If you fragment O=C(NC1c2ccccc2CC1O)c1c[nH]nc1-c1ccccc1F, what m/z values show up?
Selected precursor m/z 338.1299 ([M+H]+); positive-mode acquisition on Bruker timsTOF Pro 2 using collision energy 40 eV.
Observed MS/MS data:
m/z intensidad
79.0551 287
105.0701 809
122.0392 380
132.0790 473
133.0656 999
163.0680 455
189.0463 954
206.0722 278
